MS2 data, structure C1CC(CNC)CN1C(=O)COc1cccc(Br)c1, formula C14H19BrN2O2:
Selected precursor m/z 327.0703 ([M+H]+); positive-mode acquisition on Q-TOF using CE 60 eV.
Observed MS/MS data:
30-100%: m/z 154.9491
5-30%: m/z 68.0507, 75.0241, 78.0465, 82.0650, 84.0812, 112.0756, 156.9645
Ion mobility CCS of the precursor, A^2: 157.3
